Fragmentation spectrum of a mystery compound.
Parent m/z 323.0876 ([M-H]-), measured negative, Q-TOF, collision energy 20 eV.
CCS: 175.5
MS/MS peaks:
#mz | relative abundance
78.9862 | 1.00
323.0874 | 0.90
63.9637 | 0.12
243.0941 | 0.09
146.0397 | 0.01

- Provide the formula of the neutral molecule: C15H17FN2O3S
- Deduced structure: CC(C)(CNC(=O)c1cnc2ccc(F)cc2c1)S(C)(=O)=O
